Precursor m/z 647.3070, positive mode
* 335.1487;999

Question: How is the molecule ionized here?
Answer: [2M+Na]+
Question: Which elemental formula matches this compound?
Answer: C17H20N4O2
Question: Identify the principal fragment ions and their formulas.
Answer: 335.1487 C17H20N4NaO2+
Question: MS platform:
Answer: Bruker timsTOF Pro 2
Question: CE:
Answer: 20 eV
Question: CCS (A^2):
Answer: 256.3
